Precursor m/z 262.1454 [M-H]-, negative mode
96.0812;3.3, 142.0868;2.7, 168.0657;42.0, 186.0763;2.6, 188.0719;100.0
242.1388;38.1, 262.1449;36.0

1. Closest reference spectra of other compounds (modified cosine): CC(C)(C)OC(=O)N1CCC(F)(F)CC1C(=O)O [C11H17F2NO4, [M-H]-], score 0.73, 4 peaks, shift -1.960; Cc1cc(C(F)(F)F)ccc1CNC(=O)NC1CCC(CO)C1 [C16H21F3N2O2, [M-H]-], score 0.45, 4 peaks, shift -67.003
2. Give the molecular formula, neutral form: C12H22FNO4
3. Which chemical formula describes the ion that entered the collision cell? C12H21FNO4-
4. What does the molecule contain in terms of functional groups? carboxylic acid, carbamate
5. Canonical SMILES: CN(C(=O)OC(C)(C)C)C(CC(C)(C)F)C(=O)O
6. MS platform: Orbitrap ID-X
7. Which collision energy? NCE 20
